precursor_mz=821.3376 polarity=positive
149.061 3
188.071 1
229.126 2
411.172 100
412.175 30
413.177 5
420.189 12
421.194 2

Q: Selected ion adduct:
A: [2M+H]+
Q: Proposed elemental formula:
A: C23H23FN2O4
Q: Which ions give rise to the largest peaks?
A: 411.172 C23H24FN2O4+
Q: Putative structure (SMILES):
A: c1(C(N)=O)ccc(F)c(C(=O)N2Cc3cc4c(cc3C3(CCCC3)C2)OCCO4)c1
Q: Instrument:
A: Bruker timsTOF Pro 2
Q: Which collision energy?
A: 40 eV
Q: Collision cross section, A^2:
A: 283.4
